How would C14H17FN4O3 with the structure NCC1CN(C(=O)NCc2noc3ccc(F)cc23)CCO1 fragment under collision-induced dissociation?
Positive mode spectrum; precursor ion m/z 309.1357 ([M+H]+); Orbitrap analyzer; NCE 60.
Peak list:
strong (>30%): 56.049 74.060
medium (5-30%): 88.075 98.060 100.075 117.102 143.081
